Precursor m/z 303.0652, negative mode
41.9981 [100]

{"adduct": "[M+Cl]-", "formula": "C14H12N4O2", "smiles": "n1c[nH]c(CNC(=O)c2cc(-c3ccccc3)no2)c1", "instrument": "Orbitrap ID-X", "collision_energy": "60% (normalized)"}
